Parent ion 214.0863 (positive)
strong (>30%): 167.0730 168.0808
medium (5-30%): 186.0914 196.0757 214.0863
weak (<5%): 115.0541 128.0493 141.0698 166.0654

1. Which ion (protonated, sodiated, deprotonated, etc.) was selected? [M+H]+
2. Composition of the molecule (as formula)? C13H11NO2
3. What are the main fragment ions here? 196.0757 C13H10NO+, 186.0914 C12H12NO+, 168.0808 C12H10N+, 167.0730 C12H9N+
4. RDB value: 9
5. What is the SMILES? n1c(C(=O)O)c(C2CC2)cc2ccccc12
6. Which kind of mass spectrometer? Orbitrap ID-X
7. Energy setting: merged NCE 20/30/60
